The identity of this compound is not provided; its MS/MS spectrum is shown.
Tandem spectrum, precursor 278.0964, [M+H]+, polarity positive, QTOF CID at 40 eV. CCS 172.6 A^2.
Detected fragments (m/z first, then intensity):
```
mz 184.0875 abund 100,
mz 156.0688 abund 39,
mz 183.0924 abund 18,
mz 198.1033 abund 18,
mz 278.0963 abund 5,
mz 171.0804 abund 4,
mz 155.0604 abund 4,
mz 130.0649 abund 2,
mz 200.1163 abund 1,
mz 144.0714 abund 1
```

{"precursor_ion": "C13H16N3O2S+", "formula": "C13H15N3O2S", "rdbe": "8", "groups": "sulfonamide, benzene ring, pyrimidine", "smiles": "CS(=O)(=O)NC(C)c1ccc(-c2cncnc2)cc1"}
